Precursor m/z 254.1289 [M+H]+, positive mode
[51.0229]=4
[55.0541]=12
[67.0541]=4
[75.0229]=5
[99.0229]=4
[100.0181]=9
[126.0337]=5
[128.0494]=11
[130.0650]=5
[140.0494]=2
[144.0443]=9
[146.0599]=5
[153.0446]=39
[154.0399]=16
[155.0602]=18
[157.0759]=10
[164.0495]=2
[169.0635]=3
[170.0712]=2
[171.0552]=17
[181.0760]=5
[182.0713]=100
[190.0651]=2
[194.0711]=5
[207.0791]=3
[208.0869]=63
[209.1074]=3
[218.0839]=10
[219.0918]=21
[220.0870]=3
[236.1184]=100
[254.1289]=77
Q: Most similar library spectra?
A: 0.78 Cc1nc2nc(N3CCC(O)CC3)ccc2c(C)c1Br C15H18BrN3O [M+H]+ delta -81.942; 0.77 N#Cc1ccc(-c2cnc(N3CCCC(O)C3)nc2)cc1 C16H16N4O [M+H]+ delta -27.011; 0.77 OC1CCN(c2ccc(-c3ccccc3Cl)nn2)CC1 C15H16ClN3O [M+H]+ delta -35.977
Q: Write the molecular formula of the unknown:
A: C15H15N3O
Q: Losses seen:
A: H2O (water) to 236.1184
Q: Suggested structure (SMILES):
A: OC1CCN(c2nc3ccccc3cc2C#N)CC1
Q: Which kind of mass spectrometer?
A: Orbitrap ID-X, MSn scans merged into one pseudo-MS2
Q: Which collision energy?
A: merged NCE 20/30/40/60
